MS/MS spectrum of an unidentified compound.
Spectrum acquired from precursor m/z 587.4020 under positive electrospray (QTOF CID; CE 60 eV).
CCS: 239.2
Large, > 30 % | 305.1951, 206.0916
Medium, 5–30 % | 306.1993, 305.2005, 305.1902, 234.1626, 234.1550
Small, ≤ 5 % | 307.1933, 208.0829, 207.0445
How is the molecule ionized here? [2M+Na]+. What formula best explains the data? C14H26N4O2. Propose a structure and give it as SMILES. C=C(C)CN(CC)C(=O)NC1CCN(C(=O)NCC)C1.
